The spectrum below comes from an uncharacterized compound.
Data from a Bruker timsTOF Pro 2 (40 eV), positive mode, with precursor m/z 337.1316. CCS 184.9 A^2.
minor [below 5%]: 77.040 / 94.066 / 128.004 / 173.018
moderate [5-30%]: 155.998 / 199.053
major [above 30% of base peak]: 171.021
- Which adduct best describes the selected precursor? [M+H]+
- Determine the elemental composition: C17H21ClN2O3
- What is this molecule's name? N-[(3-chloro-4-ethoxy-5-methoxyphenyl)methyl]-1-cyanocyclopentane-1-carboxamide
- SMILES: CCOc1c(Cl)cc(CNC(=O)C2(C#N)CCCC2)cc1OC
